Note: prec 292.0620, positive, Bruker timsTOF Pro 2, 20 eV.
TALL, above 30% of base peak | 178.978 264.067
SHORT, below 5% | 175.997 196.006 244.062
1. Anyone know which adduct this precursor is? [M+H-NH3]+
2. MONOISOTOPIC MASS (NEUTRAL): 308.0806
3. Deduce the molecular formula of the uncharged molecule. C12H15F3N2O2S
4. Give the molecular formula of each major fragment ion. 264.067 C11H13F3NOS+; 178.978 C6H2F3OS+
5. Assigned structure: c1scc(C(F)(F)F)c1C(=O)NC(C(N)=O)C(C)(C)C
